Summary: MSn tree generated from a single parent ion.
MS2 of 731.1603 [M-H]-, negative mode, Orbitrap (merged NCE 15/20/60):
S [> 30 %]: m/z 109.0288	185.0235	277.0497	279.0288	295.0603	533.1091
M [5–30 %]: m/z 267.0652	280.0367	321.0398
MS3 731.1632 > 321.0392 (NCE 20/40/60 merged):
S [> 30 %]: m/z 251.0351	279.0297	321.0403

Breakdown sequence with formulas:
C37H31O16- -(C19H22O10)-> C18H9O6-
MolecularFormula: C37H32O16
What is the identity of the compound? 9''-Methyl salvianolate B
Q: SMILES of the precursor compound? COC(=O)C(Cc1ccc(O)c(O)c1)OC(=O)C1c2c(C=CC(=O)OC(Cc3ccc(O)c(O)c3)C(=O)O)ccc(O)c2OC1c1ccc(O)c(O)c1
